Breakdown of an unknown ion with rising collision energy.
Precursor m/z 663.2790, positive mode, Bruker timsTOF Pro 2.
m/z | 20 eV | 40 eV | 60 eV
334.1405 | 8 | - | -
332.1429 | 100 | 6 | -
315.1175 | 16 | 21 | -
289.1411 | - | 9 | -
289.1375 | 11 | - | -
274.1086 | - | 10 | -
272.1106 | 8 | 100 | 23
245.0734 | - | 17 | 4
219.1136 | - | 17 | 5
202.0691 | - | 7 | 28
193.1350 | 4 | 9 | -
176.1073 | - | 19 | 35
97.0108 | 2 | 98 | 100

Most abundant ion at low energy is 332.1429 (C17H22N3O2S+); at high energy it is 97.0108 (C5H5S+).
What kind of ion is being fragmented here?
[2M+H]+
Which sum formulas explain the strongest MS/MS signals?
332.1429 C17H22N3O2S+; 219.1136 C12H15N2O2+; 176.1073 C11H14NO+; 97.0108 C5H5S+
Give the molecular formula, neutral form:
C17H21N3O2S
Canonical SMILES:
CCCC(=O)Nc1cccc(CNC(=O)NCc2cccs2)c1
